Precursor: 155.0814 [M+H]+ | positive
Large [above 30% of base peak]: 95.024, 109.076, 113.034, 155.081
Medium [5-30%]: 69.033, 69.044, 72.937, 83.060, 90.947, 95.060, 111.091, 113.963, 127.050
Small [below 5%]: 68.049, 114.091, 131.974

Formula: C7H10N2O2
Precursor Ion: C7H11N2O2+
Instrument: Orbitrap ID-X
Collision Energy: 30% (normalized)
